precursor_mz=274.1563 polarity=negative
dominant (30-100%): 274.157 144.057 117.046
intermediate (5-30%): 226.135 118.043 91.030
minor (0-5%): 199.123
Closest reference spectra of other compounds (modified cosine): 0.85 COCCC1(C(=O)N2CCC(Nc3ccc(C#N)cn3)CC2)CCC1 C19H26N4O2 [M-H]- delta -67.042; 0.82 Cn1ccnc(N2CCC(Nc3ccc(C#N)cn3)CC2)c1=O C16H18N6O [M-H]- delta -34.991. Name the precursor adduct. [M-H]-. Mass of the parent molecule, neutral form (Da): 275.1634. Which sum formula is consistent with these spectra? C15H21N3O2. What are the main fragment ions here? 144.057 C8H6N3-, 118.043 C6H4N3-, 117.046 C7H5N2-. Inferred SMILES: N#Cc1ccc(NC(CO)C(O)C2CCCCC2)nc1. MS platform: Bruker timsTOF Pro 2. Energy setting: 20/40/60 eV combined. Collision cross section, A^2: 169.2.
